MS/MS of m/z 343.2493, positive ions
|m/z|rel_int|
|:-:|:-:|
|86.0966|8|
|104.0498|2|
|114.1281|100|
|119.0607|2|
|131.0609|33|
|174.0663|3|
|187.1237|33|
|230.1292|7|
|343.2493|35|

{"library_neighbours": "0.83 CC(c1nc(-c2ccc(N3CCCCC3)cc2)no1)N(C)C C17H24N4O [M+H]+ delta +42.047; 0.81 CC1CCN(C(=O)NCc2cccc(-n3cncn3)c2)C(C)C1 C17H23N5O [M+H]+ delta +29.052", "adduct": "[M+H]+", "formula": "C20H30N4O", "groups": "tertiary amine, aniline nitrogen, benzene ring, piperidine", "smiles": "CCC(c1nc(-c2ccc(N3CCCCC3)cc2)no1)N(CC)CC", "instrument": "Bruker timsTOF Pro 2", "collision_energy": "20/40/60 eV combined", "ccs": "200.0"}
